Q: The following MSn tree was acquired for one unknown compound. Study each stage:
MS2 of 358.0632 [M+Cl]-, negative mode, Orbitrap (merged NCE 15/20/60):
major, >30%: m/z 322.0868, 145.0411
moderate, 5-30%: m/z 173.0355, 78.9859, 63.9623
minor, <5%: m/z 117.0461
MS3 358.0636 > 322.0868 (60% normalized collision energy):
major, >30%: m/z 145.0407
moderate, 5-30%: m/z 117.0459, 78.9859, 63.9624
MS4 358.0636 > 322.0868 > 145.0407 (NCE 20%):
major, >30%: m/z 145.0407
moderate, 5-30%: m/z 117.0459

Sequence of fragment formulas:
C14H17ClN3O4S- -(ClH)-> C14H16N3O4S- -(C6H11NO3S)-> C8H5N2O-
Which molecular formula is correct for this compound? C14H17N3O4S. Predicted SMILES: C1CC(S(C)(=O)=O)CN1C(=O)Cn1c(=O)[nH]c2ccccc21.
